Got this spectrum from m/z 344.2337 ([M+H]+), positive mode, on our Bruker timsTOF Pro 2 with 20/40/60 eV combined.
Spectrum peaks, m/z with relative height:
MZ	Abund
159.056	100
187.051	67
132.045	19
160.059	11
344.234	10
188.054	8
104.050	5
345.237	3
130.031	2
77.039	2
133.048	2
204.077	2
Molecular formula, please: C20H29N3O2. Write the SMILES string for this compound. CC(C)CCC(NC(=O)Cn1ncc2ccccc2c1=O)C(C)(C)C.
